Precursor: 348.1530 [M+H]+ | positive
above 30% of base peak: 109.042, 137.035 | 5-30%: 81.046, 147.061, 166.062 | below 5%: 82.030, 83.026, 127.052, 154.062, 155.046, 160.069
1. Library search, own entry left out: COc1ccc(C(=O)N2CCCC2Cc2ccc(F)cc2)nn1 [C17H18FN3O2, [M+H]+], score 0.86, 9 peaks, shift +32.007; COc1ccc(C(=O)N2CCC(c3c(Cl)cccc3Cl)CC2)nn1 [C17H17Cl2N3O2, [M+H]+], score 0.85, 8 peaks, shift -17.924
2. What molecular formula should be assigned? C18H19F2N3O2
3. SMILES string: COc1ccc(C(=O)N2CCC(C(F)c3ccccc3F)CC2)nn1
4. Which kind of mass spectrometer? Bruker timsTOF Pro 2
5. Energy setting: 40 eV
6. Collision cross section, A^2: 184.3
